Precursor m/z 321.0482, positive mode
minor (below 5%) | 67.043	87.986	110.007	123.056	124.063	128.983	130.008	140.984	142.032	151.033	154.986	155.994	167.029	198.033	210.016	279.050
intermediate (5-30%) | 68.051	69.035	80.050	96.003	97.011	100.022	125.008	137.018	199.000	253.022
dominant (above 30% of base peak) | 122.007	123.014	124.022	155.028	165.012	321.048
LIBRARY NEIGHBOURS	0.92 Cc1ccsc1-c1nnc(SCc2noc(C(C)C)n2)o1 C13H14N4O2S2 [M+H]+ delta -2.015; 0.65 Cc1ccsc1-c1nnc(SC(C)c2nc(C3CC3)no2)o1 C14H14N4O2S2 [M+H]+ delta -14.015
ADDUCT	[M+H]+
NEUTRAL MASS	320.0402
CANDIDATE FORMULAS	C12H12Cl2F2N4 (+0.7 ppm), C13H12N4O2S2 (+2.4 ppm), C14H12ClF3O3 (-5.6 ppm), C7H8F4N4O6 (+9.1 ppm); 101 CHNOPSFCl formulas within 10 ppm
FORMULA	C13H12N4O2S2
FRAGMENTS	199.000 C7H7N2OS2+, 165.012 C7H5N2OS+, 155.028 C6H7N2OS+
SMILES	c1cc(C)c(-c2nnc(SCc3noc(C4CC4)n3)o2)s1
INSTRUMENT	Bruker timsTOF Pro 2
COLLISION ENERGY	stepped 20/40/60 eV
CCS	173.0
